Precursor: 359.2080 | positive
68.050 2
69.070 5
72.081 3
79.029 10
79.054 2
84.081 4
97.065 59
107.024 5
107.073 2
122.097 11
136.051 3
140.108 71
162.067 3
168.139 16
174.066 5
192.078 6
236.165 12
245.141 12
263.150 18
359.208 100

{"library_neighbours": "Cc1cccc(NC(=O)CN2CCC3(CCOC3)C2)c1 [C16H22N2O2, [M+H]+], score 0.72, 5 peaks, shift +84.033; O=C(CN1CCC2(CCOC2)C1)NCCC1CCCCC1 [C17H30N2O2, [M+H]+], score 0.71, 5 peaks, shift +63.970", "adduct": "[M+H]+", "formula": "C19H26N4O3", "smiles": "C(=O)(C1CC1(C)C)N1CC(C)(C)OC2(CN(C(=O)c3cnccn3)C2)C1", "instrument": "Bruker timsTOF Pro 2", "collision_energy": "stepped 20/40/60 eV", "ccs": "185.9"}
